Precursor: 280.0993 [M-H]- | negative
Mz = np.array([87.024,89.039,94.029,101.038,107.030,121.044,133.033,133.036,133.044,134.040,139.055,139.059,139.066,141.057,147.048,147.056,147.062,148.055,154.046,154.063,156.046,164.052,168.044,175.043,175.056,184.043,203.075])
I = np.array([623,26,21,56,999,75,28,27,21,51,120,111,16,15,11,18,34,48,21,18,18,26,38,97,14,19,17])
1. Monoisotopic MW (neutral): 281.1063
2. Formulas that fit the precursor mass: C14H16FNO4 (+0.9 ppm), C12H18F3NOS (+1.6 ppm), C12H15F4NO2 (+9.6 ppm); 26 CHNOPSFCl formulas within 10 ppm
3. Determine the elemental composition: C14H16FNO4
4. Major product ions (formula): 168.044 C11H6NO-; 148.055 C9H7FN-; 134.040 C8H5FN-; 121.044 C8H6F-; 107.030 C7H4F-; 101.038 C8H5-; 87.024 C7H3-
5. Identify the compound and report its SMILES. COCc1cc(C(=O)N(CC(=O)O)C2CC2)ccc1F
6. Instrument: Bruker timsTOF Pro 2
7. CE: 60 eV
8. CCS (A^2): 162.7
